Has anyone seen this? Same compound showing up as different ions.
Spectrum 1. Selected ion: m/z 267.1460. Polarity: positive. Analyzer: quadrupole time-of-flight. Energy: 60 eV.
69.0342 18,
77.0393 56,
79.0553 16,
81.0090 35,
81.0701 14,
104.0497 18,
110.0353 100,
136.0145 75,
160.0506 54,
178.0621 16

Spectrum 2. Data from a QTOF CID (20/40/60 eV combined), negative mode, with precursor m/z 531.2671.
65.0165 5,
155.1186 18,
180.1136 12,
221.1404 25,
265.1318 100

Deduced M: 266.1387 from 267.1460 as [M+H]+; 266.1372 from 531.2671 as [2M-H]-.
Q: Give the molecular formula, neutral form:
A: C12H18N4O3
Q: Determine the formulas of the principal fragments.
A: from the [2M-H]- precursor, 265.1318 C12H17N4O3-; 221.1404 C11H17N4O-; 180.1136 C9H14N3O-; 155.1186 C8H15N2O-
Q: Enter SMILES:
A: C(C)C1C(C(=O)Nc2cc(C(=O)O)[nH]n2)CCN1C
Q: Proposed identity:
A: rac-3-[(2R,3S)-2-ethyl-1-methylpyrrolidine-3-amido]-1H-pyrazole-5-carboxylic acid
